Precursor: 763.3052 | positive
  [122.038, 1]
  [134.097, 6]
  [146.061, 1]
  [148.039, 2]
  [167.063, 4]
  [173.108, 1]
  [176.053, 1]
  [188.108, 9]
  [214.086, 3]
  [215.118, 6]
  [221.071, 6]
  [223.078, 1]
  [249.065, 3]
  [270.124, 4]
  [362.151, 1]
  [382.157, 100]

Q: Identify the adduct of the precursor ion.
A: [2M+H]+
Q: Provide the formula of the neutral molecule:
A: C21H20FN3O3
Q: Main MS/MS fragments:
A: 270.124 C15H16N3O2+, 134.097 C9H12N+
Q: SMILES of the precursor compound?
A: CCc1ccc(N2CC(c3nc(COc4ccccc4F)no3)CC2=O)cc1
Q: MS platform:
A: Bruker timsTOF Pro 2
Q: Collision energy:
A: 40 eV
Q: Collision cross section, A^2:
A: 269.5
